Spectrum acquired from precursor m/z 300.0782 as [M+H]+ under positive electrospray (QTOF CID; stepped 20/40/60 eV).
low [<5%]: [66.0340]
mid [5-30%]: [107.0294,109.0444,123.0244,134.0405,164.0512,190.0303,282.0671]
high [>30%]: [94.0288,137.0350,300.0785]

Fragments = 282.0671 C15H9FN3O2+, 190.0303 C10H5FNO2+, 164.0512 C9H7FNO+, 137.0350 C6H5N2O2+, 134.0405 C8H5FN+, 109.0444 C7H6F+, 94.0288 C5H4NO+, 66.0340 C4H4N+
Formula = C15H10FN3O3
Smiles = O=C(Nc1ncccc1O)c1cc(-c2ccccc2F)on1
